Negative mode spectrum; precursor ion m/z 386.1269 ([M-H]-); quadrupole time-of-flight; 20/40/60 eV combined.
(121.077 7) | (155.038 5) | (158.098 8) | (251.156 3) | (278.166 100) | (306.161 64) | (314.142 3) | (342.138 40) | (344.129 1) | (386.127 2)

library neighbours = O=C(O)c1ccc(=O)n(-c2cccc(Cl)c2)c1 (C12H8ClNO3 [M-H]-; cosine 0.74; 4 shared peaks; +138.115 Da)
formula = C20H22ClN3O3
neutral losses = CO2 (carbon dioxide) to 342.138
smiles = CC(C)c1ncc(Cl)c(C(=O)N2CCC(C(=O)O)(c3ccccc3)CC2)n1
